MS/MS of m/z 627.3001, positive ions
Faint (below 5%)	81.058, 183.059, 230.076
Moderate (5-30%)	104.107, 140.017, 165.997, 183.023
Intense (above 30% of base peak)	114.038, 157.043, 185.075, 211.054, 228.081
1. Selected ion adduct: [2M+H]+
2. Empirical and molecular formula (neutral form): C14H23N3O3S
3. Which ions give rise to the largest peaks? 185.075 C8H13N2OS+, 165.997 C7H4NO2S+, 157.043 C6H9N2OS+, 114.038 C5H8NS+, 104.107 C5H14NO+
4. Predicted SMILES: CCNC(=O)c1cc(NC(=O)NC(C)(CC)CO)c(C)s1
5. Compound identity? N-ethyl-4-{[(1-hydroxy-2-methylbutan-2-yl)carbamoyl]amino}-5-methylthiophene-2-carboxamide
6. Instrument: Bruker timsTOF Pro 2
7. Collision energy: 60 eV
8. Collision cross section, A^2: 241.2
